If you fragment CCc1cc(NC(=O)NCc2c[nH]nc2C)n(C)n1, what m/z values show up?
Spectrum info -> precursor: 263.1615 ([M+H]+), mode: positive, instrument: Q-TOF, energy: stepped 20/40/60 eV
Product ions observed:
95.0613; 8 / 96.0568; 10 / 98.0721; 11 / 111.0798; 9 / 124.0512; 16 / 126.1034; 61 / 152.0826; 100 / 263.1623; 9
CCS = 166.0
